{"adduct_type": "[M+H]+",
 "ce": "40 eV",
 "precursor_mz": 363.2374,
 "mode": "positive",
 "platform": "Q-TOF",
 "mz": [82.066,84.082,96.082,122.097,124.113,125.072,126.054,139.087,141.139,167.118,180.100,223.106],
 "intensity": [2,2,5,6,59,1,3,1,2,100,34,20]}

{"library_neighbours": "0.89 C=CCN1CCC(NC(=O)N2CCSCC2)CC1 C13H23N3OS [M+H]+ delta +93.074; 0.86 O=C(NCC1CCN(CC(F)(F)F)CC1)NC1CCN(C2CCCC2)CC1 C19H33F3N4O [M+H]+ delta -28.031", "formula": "C17H29F3N4O", "precursor_ion": "C17H30F3N4O+", "fragments": "180.100 C8H13F3N+, 167.118 C9H15N2O+, 124.113 C8H14N+", "groups": "tertiary amine; urea; piperidine; trifluoromethyl", "smiles": "O=C(NCC1CCN(CC(F)(F)F)CC1)NC1CCN(C2CC2)CC1"}
